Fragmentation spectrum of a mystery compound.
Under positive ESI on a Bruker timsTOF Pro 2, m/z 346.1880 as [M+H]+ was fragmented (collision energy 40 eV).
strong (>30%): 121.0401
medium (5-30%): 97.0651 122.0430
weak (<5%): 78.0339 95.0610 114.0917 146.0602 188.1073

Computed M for [M+H]+: 346.1880 - 1.0073 = 345.1807
Entry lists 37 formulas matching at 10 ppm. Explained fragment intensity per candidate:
C17H23N5O3 +1.8 ppm, 100%
C15H25F2N5S +2.5 ppm, 100%
C12H21F2N9O -8.7 ppm, 100%
Fragment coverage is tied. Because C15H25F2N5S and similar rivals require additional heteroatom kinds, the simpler C17H23N5O3 is chosen (+1.8 ppm; RDBE 9).
Major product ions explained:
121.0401 C6H5N2O+, loss of C11H19N3O2
114.0917 C6H12NO+, loss of C11H12N4O2
97.0651 C6H9O+, loss of C11H15N5O2
95.0610 C5H7N2+, loss of C12H17N3O3
Cleaved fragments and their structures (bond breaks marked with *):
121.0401 *C(=O)Nc1cccnc1
114.0917 *NC(*)C1CCOCC1
97.0651 *C(*)C1CCOCC1
95.0610 *Nc1cccnc1
Match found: C17H23N5O3 / O=C(Nc1cccnc1)NC(c1nc(C(C)C)no1)C1CCOCC1
